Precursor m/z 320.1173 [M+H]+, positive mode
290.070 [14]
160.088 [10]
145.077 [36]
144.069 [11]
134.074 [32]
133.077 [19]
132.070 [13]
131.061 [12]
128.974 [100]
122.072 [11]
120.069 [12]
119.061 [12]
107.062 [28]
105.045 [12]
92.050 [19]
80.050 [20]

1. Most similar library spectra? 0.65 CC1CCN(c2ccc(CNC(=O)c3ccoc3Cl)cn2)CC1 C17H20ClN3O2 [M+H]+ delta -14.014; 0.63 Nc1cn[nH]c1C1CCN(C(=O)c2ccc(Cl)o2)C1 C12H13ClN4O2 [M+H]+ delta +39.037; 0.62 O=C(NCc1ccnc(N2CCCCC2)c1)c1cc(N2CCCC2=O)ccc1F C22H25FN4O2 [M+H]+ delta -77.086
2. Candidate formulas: C22H13N3 (-2.9 ppm), C8H20Cl2FN7O (+3.1 ppm), C16H18ClN3O2 (+4.0 ppm), C12H22N3O3PS (-6.0 ppm), C21H18ClN (-8.6 ppm); 50 CHNOPSFCl formulas within 10 ppm
3. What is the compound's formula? C16H18ClN3O2
4. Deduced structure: O=C(NCc1ccnc(N2CCCCC2)c1)c1ccc(Cl)o1
5. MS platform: Bruker timsTOF Pro 2
6. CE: 60 eV
7. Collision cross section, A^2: 179.2
